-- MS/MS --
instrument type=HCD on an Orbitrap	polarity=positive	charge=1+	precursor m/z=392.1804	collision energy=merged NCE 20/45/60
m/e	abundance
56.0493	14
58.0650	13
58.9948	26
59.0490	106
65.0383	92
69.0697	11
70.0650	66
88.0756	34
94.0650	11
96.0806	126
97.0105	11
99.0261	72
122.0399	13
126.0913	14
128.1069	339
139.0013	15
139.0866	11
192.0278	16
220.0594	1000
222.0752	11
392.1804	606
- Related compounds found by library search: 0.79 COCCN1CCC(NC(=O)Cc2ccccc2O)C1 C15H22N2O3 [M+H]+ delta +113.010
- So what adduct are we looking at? [M+H]+
- Candidate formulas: C20H26FN3O2S (+0.4 ppm), C13H23F2N9OS (+4.3 ppm), C15H29N5O3S2 (+5.0 ppm); 48 CHNOPSFCl formulas within 5 ppm
- What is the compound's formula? C20H26FN3O2S
- Exercise: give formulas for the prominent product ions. 220.0594 C12H11FNS+, 128.1069 C7H14NO+, 96.0806 C6H10N+, 88.0756 C4H10NO+, 70.0650 C4H8N+, 65.0383 C5H5+, 59.0490 C3H7O+
- Class-specific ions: 70.0650 = pyrrolinium (proline/pyrrolidine immonium)
- SMILES: COCCN1CCC(NC(=O)C(C)(C)c2csc(-c3ccccc3F)n2)C1
